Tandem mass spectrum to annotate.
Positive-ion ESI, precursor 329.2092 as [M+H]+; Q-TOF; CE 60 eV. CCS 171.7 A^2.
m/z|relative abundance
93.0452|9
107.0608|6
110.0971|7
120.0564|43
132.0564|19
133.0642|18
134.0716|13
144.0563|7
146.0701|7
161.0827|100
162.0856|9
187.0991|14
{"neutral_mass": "328.2012", "formula": "C17H24N6O", "rdbe": "9", "smiles": "Cc1cc2c(N3CCC(N4CCCC4C(N)=O)CC3)nccn2n1"}
